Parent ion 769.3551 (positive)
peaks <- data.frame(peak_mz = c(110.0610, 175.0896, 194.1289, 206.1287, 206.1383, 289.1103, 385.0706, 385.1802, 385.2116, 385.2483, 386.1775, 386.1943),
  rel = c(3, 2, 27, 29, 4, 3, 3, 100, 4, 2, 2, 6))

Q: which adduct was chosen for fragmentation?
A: [2M+H]+
Q: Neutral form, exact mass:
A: 384.1732
Q: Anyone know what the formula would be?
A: C19H24N6OS
Q: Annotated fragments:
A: 385.1802 C19H25N6OS+, 206.1287 C11H16N3O+, 194.1289 C10H16N3O+
Q: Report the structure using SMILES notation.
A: CCc1cc2c(NCC3CC(=O)N(C)C3c3cnn(C)c3C)ncnc2s1
Q: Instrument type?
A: Bruker timsTOF Pro 2
Q: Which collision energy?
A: stepped 20/40/60 eV
Q: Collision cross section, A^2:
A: 277.8
